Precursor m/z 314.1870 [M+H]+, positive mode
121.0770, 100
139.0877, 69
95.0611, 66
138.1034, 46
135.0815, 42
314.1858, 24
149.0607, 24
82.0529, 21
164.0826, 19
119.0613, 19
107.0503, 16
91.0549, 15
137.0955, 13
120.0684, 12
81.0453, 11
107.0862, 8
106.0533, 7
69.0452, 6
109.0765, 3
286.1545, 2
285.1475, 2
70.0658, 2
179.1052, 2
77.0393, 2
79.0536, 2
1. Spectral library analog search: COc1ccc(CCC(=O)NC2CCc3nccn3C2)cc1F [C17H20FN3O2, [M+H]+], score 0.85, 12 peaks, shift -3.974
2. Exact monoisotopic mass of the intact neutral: 313.1790
3. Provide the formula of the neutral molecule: C18H23N3O2
4. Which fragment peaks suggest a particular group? 91.0549 = benzyl/tropylium
5. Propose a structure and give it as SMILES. CCOc1ccccc1CCC(=O)NC1CCc2nccn2C1
6. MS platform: Bruker timsTOF Pro 2
7. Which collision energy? 40 eV
8. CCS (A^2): 171.8
